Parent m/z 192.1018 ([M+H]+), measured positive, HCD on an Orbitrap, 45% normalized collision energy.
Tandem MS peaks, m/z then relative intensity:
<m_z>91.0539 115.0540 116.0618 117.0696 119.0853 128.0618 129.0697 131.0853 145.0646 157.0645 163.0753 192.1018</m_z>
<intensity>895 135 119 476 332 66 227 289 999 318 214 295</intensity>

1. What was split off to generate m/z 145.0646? CH5NO
2. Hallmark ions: 91.0539 = benzyl/tropylium
3. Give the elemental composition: C11H13NO2
4. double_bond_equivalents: 6
5. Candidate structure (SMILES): O=C(O)c1ccc2c(c1)CCNCC2
